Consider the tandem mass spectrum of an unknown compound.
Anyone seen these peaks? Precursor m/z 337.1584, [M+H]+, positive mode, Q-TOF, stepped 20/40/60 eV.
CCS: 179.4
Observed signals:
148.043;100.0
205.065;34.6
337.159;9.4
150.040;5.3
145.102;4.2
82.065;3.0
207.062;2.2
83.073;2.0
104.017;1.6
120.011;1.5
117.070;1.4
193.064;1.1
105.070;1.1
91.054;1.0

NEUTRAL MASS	336.1508
PRECURSOR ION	C17H25N2O3S+
FRAGMENTS	148.043 C5H10NO2S+; 145.102 C11H13+; 82.065 C5H8N+
FORMULA	C17H24N2O3S
RDBE	7
GROUPS	amide, tertiary amine, benzene ring
SMILES	c1cccc(C2N(C(=O)CN3CCS(=O)(=O)CC3)CC2(C)C)c1
